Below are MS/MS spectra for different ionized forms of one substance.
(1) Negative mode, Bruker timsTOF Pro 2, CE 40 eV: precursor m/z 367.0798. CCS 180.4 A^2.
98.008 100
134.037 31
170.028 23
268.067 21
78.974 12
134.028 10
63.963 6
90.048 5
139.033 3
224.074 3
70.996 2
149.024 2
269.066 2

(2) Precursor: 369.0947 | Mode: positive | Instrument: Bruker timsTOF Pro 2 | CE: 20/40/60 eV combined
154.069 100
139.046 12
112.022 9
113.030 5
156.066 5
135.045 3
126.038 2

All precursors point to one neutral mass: 368.0871 from 367.0798 as [M-H]-; 368.0874 from 369.0947 as [M+H]+.
Formula: C16H20N2O4S2
Fragments: from the [M+H]+ precursor, 154.069 C8H12NS+; 139.046 C7H9NS+
Smiles: CCC(C)(NS(=O)(=O)Cc1cccc(C(=O)O)c1)c1nc(C)cs1
